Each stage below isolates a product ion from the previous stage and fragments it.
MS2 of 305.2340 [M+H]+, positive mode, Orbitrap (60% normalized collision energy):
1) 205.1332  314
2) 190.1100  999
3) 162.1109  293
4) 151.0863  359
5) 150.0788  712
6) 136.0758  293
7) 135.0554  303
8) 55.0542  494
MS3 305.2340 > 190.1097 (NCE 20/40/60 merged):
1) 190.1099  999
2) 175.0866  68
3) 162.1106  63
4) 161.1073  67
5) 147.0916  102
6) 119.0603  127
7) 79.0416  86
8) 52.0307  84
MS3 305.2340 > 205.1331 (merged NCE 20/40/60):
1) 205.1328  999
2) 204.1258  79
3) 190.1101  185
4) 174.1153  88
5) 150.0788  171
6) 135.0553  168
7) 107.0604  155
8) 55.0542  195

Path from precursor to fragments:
C17H29N4O+ -(C6H15N2)-> C11H14N2O+
C17H29N4O+ -(C5H12N2)-> C12H17N2O+
- Elemental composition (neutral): C17H28N4O
- Which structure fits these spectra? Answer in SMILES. COc1cc(N2CCC(N3CCN(C)CC3)CC2)ccc1N
